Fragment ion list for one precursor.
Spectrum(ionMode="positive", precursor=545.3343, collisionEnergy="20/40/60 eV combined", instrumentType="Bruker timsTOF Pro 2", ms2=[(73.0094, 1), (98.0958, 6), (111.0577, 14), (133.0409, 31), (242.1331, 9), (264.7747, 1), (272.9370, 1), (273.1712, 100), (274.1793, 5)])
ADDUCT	[2M+H]+
FORMULA	C15H20N4O
NAME	1-methyl-5-{9-methyl-3,9-diazabicyclo[4.2.1]nonane-3-carbonyl}-1H-pyrrole-3-carbonitrile
SMILES	CN1C2CCC1CN(C(=O)c1cc(C#N)cn1C)CC2
